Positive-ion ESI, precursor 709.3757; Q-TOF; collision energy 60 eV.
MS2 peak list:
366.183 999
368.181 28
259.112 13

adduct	[2M+Na]+
formula	C16H29N3O3S
